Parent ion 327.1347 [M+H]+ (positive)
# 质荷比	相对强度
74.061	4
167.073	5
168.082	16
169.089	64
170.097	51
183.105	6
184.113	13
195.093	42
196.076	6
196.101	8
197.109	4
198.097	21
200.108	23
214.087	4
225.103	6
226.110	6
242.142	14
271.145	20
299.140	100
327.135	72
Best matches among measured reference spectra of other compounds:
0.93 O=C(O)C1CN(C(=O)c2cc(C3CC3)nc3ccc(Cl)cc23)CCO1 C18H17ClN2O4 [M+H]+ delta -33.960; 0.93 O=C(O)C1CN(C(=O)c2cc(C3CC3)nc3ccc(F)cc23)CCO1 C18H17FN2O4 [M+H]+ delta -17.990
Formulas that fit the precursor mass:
C18H18N2O4 (+2.4 ppm), C15H25ClF2OS (-2.6 ppm), C10H20ClF5N4 (-6.9 ppm), C15H19F5O2 (-9.5 ppm), C11H23N2O7P (+9.6 ppm); 56 CHNOPSFCl formulas within 10 ppm
Write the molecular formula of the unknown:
C18H18N2O4
Structure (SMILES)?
O=C(O)C1CN(C(=O)c2cc(C3CC3)nc3ccccc23)CCO1
Which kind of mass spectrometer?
Bruker timsTOF Pro 2
Which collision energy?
40 eV
Collision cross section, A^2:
175.8
